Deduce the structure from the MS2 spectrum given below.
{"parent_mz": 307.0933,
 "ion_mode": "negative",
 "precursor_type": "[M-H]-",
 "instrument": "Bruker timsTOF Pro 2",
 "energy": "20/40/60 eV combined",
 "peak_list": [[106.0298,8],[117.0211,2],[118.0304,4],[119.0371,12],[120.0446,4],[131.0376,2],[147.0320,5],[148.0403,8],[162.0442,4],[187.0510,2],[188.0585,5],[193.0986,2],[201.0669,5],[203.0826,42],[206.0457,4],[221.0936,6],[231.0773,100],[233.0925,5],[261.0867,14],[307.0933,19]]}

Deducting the [M-H]- adduct from the precursor gives 307.0933 + 1.0073 = 308.1006 Da.
A 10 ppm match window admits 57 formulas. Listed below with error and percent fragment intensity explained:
C14H16N2O6 -0.8 ppm, 100%
C10H12F4N6O -1.0 ppm, 98%
C15H12N6O2 -5.2 ppm, 94%
Going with C14H16N2O6 here - most fragments fit it, -0.8 ppm off, RDBE 8.
Observed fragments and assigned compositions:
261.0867 C13H13N2O4-, loss of formic acid (or H2O + CO) (CH2O2)
233.0925 C12H13N2O3-, loss of C2H2O3
231.0773 C12H11N2O3-, loss of C2H4O3
221.0936 C11H13N2O3-, loss of C3H2O3
203.0826 C11H11N2O2-, loss of C3H4O4
201.0669 C11H9N2O2-, loss of C3H6O4
162.0442 C8H6N2O2-, loss of C6H9O4
148.0403 C8H6NO2-, loss of C6H9NO4
106.0298 C6H4NO-, loss of C8H11NO5
Pretty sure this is COCCN(CC(=O)O)C(=O)c1ccc2c(c1)NC(=O)CO2 - formula checks out as C14H16N2O6.
